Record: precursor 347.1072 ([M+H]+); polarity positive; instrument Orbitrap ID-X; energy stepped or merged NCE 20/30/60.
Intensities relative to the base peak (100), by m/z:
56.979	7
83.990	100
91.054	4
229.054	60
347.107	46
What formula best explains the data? C18H14N6S
Any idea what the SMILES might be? c1ccc(Cc2nn3c(Cn4cnc5ccccc54)nnc3s2)cc1
